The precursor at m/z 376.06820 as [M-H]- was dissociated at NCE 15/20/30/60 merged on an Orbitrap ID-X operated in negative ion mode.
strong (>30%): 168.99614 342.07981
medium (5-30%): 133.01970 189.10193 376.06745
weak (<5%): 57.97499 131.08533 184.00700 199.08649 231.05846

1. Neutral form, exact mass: 377.0765
2. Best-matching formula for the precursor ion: C18H16ClFN3OS-
3. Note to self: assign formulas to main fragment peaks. 189.10193 C11H13N2O-, 57.97499 CNS-
4. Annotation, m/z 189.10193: C11H13N2O-
5. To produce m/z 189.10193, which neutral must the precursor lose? C7H3ClFNS
6. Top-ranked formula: C18H17ClFN3OS
7. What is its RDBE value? 11
8. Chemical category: Halobenzenes
9. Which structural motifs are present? amide; aniline nitrogen; benzene ring; aryl fluoride; aryl chloride
10. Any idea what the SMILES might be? Cc1ccc(C2CC2C(=O)NNC(=S)Nc2ccc(F)c(Cl)c2)cc1
